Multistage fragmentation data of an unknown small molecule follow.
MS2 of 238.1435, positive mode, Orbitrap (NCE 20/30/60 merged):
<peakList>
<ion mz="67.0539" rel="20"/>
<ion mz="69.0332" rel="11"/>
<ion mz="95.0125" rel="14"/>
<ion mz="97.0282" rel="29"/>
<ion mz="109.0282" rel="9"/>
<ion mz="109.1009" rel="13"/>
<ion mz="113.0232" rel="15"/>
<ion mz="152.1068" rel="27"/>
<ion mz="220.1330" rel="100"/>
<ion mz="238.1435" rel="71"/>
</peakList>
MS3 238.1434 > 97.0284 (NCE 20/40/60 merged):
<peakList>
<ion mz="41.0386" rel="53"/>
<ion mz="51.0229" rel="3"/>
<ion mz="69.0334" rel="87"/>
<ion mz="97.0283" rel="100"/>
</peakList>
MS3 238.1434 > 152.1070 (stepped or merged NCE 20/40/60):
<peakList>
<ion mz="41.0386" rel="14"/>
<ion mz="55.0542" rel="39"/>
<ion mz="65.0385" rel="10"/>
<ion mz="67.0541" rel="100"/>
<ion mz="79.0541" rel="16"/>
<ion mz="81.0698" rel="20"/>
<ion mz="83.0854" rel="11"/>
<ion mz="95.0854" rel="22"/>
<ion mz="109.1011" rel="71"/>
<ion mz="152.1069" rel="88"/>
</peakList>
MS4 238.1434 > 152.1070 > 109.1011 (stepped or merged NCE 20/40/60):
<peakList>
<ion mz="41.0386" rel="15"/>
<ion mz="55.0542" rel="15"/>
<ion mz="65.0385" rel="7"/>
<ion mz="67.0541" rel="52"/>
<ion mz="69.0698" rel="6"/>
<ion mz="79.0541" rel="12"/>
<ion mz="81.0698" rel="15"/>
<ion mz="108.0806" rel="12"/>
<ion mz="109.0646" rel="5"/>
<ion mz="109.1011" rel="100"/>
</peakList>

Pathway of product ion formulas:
C13H20NO3+ -(C8H15NO)-> C5H5O2+
C13H20NO3+ -(C4H6O2)-> C9H14NO+ -(CHNO)-> C8H13+
Ion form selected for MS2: [M+H]+. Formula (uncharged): C13H19NO3. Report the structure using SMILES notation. O=C(O)C1(C(=O)N2CC3CCCCC3C2)CC1.
